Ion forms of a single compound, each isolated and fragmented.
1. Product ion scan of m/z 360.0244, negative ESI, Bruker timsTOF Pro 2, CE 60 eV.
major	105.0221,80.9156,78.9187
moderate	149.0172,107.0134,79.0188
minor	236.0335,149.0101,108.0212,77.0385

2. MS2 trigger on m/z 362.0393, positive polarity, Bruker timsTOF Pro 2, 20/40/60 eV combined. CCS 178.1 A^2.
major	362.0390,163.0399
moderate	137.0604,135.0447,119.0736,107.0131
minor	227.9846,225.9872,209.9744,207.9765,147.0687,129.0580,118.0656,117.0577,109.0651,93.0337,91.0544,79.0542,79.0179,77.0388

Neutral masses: 361.0317 from 360.0244 as [M-H]-; 361.0320 from 362.0393 as [M+H]+.
Formula: C17H16BrNO3
Fragments: from the [M+H]+ precursor, 163.0399 C9H7O3+; 137.0604 C8H9O2+; 135.0447 C8H7O2+; 119.0736 C8H9N+; 107.0131 C6H3O2+
Smiles: CCc1cc(Br)ccc1NC(=O)c1ccc2c(c1)OCCO2
